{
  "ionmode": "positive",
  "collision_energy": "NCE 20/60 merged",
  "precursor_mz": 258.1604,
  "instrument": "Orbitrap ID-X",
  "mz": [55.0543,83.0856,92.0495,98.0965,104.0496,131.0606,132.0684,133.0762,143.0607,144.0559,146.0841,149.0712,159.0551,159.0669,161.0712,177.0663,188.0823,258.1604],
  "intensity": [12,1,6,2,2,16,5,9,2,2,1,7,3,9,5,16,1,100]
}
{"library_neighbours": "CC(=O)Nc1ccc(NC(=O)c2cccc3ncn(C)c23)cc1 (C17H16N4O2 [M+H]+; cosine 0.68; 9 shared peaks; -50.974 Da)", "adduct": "[M+H]+", "neutral_mass": "257.1528", "candidate_formulas": "C7H21ClFN7 (+0.1 ppm), C15H19N3O (+1.2 ppm), C12H20FN3O2 (-3.2 ppm)", "formula": "C15H19N3O", "fragments": "161.0712 C9H9N2O+, 133.0762 C8H9N2+, 132.0684 C8H8N2+, 131.0606 C8H7N2+, 92.0495 C6H6N+, 55.0543 C4H7+", "rdbe": "8", "groups": "amide; benzene ring; piperidine; imidazole", "smiles": "CC1CCCN(C(=O)c2cccc3ncn(C)c23)C1"}
